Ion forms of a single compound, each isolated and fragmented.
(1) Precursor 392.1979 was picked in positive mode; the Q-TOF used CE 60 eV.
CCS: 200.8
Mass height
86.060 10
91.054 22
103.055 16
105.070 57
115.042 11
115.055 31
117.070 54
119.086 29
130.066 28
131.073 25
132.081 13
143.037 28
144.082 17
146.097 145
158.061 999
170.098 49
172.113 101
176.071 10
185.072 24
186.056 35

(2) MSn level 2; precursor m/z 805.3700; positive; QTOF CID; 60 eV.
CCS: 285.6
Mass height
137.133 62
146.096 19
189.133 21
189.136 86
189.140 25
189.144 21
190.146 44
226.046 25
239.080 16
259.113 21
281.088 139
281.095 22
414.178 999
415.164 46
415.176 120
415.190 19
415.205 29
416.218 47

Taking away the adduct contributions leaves 391.1906 from 392.1979 as [M+H]+; 391.1904 from 805.3700 as [2M+Na]+.
Question: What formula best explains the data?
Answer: C23H25N3O3
Question: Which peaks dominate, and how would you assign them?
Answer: from the [M+H]+ precursor, 172.113 C12H14N+; 158.061 C10H8NO+; 146.097 C10H12N+; 117.070 C9H9+; 105.070 C8H9+
Question: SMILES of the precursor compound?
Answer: COc1ccc2nc(C(=O)NCC(O)CN3CCc4ccccc4C3)ccc2c1
Question: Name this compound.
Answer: N-[2-hydroxy-3-(1,2,3,4-tetrahydroisoquinolin-2-yl)propyl]-6-methoxyquinoline-2-carboxamide
